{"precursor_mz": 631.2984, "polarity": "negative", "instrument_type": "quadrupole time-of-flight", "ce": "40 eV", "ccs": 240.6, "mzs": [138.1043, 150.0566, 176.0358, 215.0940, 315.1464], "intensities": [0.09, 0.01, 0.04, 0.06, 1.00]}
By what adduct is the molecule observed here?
[2M-H]-
How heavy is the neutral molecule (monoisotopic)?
316.1535
Which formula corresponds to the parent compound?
C16H20N4O3
Annotate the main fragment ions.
315.1464 C16H19N4O3-, 215.0940 C11H11N4O-, 138.1043 C7H12N3-
functional_groups:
carboxylic acid, urea, benzene ring, pyrazole
Can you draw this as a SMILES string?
CC(C)Cn1cc(NC(=O)NCc2ccc(C(=O)O)cc2)cn1
Which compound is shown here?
4-[({[1-(2-methylpropyl)-1H-pyrazol-4-yl]carbamoyl}amino)methyl]benzoic acid
